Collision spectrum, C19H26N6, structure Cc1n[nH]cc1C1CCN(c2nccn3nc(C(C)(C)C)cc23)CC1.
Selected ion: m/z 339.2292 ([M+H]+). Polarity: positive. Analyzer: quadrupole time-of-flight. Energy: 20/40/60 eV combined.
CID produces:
120.056; 5 C6H6N3+ / 121.077; 6 C7H9N2+ / 146.072; 3 C8H8N3+ / 147.068; 6 C7H7N4+ / 173.083; 7 C9H9N4+ / 187.098; 5 C10H11N4+ / 188.106; 5 C10H12N4+ / 203.130; 42 C11H15N4+ / 229.145; 6 C13H17N4+ / 257.176; 11 C15H21N4+ / 283.167; 4 C15H19N6+ / 339.230; 100 C19H27N6+
CCS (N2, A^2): 194.6
